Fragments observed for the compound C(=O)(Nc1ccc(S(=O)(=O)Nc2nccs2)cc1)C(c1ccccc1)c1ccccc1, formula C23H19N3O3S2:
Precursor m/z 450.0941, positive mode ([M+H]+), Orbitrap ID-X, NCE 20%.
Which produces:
dominant: 156.011 [C6H6NO2S+], 350.084 [C20H16NO3S+], 450.093 [C23H20N3O3S2+]. intermediate: 101.016 [C3H5N2S+], 108.044, 140.016 [C6H6NOS+], 167.086 [C13H11+], 286.123 [C20H16NO+], 288.138 [C20H18NO+]. minor: 211.075.
